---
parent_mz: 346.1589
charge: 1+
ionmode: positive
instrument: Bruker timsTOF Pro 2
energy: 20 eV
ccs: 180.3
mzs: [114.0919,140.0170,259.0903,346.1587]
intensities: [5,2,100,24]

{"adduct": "[M+H]+", "neutral_mass": "345.1511", "candidate_formulas": "C18H23N3O2S (+1.5 ppm), C11H28N3O5PS (+8.4 ppm), C15H25Cl2N5 (+8.5 ppm), C16H22F3N3S (+8.6 ppm); 58 CHNOPSFCl formulas within 10 ppm", "formula": "C18H23N3O2S", "fragments": "259.0903 C14H15N2OS+, 114.0919 C6H12NO+", "smiles": "Cc1nc(C(=O)N(CCN2CCOCC2)c2ccccc2)c(C)s1"}
